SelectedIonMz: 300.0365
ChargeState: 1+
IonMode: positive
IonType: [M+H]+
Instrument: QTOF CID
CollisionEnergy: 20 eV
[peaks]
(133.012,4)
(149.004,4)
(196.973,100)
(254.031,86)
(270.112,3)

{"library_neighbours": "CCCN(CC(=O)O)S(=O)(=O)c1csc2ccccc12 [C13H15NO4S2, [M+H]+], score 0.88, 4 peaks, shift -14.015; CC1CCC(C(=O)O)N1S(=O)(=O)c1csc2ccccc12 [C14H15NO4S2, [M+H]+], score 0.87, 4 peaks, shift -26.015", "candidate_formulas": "C12H5N5O5 (+0.5 ppm), C12H13NO4S2 (+2.1 ppm), C6H13ClF3N3O3S (-8.7 ppm); 54 CHNOPSFCl formulas within 10 ppm", "formula": "C12H13NO4S2", "fragments": "254.031 C11H12NO2S2+; 196.973 C8H5O2S2+; 133.012 C8H5S+", "groups": "carboxylic acid, sulfonamide, benzene ring, thiophene", "smiles": "CC(C(=O)O)N(C)S(=O)(=O)c1csc2ccccc12"}
